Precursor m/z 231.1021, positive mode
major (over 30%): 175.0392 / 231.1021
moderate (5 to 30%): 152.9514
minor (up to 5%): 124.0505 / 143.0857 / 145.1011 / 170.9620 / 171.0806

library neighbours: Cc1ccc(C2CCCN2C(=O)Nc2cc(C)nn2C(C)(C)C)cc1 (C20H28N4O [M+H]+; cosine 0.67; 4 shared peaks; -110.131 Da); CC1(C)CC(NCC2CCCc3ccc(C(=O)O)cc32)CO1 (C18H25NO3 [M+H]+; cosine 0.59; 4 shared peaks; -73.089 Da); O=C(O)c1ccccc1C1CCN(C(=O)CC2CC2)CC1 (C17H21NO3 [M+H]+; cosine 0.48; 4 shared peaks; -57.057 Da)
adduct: [M+H]+
candidate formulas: C7H14N6OS (-0.7 ppm), C6H16ClFN4O2 (+1.1 ppm), C9H17F3OS (-1.7 ppm), C14H14O3 (+2.3 ppm), C12H16F2S (+3.2 ppm); 7 CHNOPSFCl formulas within 5 ppm
formula: C14H14O3
neutral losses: C4H8 (butene) to 175.0392
class: Hydroxycoumarins
np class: Shikimates and Phenylpropanoids / Coumarins
smiles: CC(C)=CCc1cc2ccc(=O)oc2cc1O
name: Demethylsuberosin
reported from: Angelica gigas, Brosimum rubescens, Citrus sulcata, Citrus medica and 5 more
instrument: Orbitrap ID-X
collision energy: NCE 20%
